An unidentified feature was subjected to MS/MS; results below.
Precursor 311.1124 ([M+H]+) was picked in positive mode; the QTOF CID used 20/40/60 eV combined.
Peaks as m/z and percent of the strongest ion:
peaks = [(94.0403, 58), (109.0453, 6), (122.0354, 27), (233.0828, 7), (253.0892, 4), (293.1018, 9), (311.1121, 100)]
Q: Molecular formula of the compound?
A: C14H13F3N4O
Q: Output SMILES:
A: Nc1nccnc1C(=O)Nc1ccccc1CCC(F)(F)F
